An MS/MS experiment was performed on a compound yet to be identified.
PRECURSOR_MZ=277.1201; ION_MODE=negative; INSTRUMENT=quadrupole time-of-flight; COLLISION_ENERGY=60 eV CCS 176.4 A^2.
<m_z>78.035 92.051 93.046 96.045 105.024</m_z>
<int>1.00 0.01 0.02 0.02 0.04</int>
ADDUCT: [M-H]-
NEUTRAL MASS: 278.1267
PRECURSOR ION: C14H17N2O4-
FRAGMENTS: 78.035 C5H4N-
FORMULA: C14H18N2O4
RDBE: 7
GROUPS: carboxylic acid, amide, pyridine
SMILES: CC1(C)CC(NC(=O)c2cccc(C(=O)O)n2)CCO1
